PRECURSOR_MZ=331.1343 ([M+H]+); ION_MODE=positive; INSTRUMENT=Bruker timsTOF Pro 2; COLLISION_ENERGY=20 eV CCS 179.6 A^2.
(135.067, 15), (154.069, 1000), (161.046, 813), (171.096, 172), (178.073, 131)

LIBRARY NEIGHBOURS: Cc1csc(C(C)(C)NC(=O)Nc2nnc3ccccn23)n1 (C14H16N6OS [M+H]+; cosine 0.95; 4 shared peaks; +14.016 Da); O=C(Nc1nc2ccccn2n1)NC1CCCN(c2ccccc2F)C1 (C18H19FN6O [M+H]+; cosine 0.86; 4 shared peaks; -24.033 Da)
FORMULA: C15H18N6OS
FRAGMENTS: 178.073 C7H8N5O+; 171.096 C8H15N2S+; 161.046 C7H5N4O+; 154.069 C8H12NS+
GROUPS: urea; pyridine; thiazole
SMILES: CCC(C)(NC(=O)Nc1nnc2ccccn12)c1nc(C)cs1
NAME: 1-[2-(4-methyl-1,3-thiazol-2-yl)butan-2-yl]-3-{[1,2,4]triazolo[4,3-a]pyridin-3-yl}urea
